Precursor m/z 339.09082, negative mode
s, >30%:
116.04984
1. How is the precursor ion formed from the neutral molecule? [M-H]-
2. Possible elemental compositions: C19H17ClN2O2 (+0.7 ppm), C10H13FN10OS (+0.7 ppm), C14H22F2O3S2 (+0.7 ppm), C13H22Cl2F4O (-0.8 ppm), C13H12N10S (+4.1 ppm); 44 CHNOPSFCl formulas within 5 ppm
3. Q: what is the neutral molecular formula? C19H17ClN2O2
4. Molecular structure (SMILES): CCCN1C(=O)C(O)(c2c[nH]c3ccccc23)c2cc(Cl)ccc21
5. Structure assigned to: 5-chloro-1-propyl-3-hydroxy-1,3-dihydro-3,3'-(1'H,2H)-bisindol-2-one
6. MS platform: Orbitrap ID-X
7. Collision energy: NCE 60
